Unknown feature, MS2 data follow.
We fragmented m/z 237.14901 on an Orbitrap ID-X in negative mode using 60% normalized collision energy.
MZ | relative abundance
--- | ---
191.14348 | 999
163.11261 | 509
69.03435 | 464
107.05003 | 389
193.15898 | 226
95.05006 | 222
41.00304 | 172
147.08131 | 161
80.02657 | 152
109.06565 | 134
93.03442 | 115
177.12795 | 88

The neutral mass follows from [M-H]- as 237.14901 + 1.0073 = 238.1563 Da.
Mass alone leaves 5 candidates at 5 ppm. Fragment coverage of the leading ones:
C8H23N4O2P +1.8 ppm, 36%
C14H22O3 -2.6 ppm, 100%
C7H19FN6O2 +3.9 ppm, 43%
Assigned: C14H22O3; ppm error -2.6; rings + double bonds 4.
Here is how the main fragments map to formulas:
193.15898 C13H21O-, loss of carbon dioxide (CO2)
191.14348 C13H19O-, loss of formic acid (or H2O + CO) (CH2O2)
163.11261 C11H15O-, loss of C3H6O2
147.08131 C10H11O-, loss of C4H10O2
107.05003 C7H7O-, loss of C7H14O2
95.05006 C6H7O-, loss of C8H14O2
80.02657 C5H4O-, loss of C9H17O2
69.03435 C4H5O-, loss of C10H16O2
41.00304 C2HO-, loss of C12H20O2
Structural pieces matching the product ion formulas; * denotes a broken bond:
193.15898 *C1=CC2(C)CCCC(C)(C)C2CC1O
191.14348 *C1=CC2(C)CCCC(C)(C)C2CC1O
Note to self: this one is CC1(C)CCCC2(C)C=C(C(=O)O)C(O)CC12, C14H22O3.
What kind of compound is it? Beta hydroxy acids and derivatives
